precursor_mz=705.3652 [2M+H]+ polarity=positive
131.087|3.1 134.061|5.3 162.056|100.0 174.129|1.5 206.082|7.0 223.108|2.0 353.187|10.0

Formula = C21H24N2O3
Precursor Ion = C42H49N4O6+
Smiles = CC(=O)Nc1cccc(C(=O)N2CCOC(CCc3ccccc3)C2)c1
Instrument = Bruker timsTOF Pro 2
Collision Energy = 60 eV
Ccs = 252.6
